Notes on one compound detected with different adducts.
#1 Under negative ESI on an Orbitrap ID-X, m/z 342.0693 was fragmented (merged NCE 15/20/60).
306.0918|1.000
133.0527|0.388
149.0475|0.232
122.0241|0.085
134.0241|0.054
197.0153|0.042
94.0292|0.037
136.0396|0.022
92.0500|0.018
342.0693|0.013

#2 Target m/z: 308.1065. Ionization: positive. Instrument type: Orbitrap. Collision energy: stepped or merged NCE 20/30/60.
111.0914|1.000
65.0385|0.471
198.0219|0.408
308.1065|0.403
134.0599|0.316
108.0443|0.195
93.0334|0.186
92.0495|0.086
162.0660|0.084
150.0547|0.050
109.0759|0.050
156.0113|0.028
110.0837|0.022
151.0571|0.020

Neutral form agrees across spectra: 307.0999 from 342.0693 as [M+Cl]-; 307.0992 from 308.1065 as [M+H]+.
Question: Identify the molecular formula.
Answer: C14H17N3O3S
Question: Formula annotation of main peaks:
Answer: from the [M+Cl]- precursor, 306.0918 C14H16N3O3S-
Question: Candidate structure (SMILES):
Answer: CCc1nc(C)cn1S(=O)(=O)c1ccc(NC(C)=O)cc1
